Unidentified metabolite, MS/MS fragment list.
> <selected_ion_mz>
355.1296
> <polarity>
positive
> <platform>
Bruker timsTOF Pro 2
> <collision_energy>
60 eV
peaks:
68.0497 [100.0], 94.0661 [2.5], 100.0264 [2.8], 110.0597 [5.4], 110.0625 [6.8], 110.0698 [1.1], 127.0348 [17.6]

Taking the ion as [M+H]+, the neutral mass is 355.1296 - 1.0073 = 354.1223 Da.
There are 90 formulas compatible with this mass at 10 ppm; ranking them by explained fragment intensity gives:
C12H18N8O3S +0.2 ppm, 100%
C11H20ClFN6O4 +1.3 ppm, 100%
C11H22N4O7S +4.0 ppm, 100%
C17H20F2N2O2S +2.7 ppm, 99%
Fragment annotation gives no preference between C17H20F2N2O2S and C12H18N8O3S; C17H20F2N2O2S is the formula (+2.7 ppm, RDBE 8).
Reading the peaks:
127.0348 C7H5F2+, loss of C10H16N2O2S
110.0597 C6H8NO+, loss of C11H13F2NOS
68.0497 C4H6N+, loss of C13H15F2NO2S
Fragments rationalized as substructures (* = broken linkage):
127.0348 *C(*)c1ccc(F)c(F)c1
110.0597 *Cc1c(C)noc1C
The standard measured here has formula C17H20F2N2O2S and structure Cc1noc(C)c1CSCC(=O)NCC(C)c1ccc(F)c(F)c1.
